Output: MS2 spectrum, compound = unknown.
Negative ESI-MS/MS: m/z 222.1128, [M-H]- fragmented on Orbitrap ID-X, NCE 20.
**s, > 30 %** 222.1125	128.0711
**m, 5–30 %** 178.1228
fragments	178.1228 C11H16NO-, 128.0711 C6H10NO2-
neutral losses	CO2 (carbon dioxide) to 178.1228
formula	C12H17NO3
smiles	O=C(NC1(C(=O)O)CCCC1)C1CC=CC1
